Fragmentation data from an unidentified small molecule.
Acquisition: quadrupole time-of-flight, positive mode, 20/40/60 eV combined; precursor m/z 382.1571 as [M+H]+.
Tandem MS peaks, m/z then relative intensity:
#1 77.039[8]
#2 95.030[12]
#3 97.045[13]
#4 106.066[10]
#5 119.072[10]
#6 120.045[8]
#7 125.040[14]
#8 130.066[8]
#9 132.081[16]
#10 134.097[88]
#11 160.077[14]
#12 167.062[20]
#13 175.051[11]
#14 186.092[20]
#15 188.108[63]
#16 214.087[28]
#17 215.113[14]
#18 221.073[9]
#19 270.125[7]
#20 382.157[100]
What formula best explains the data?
C21H20FN3O3
Assigned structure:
CCc1ccc(N2CC(c3nc(COc4ccccc4F)no3)CC2=O)cc1
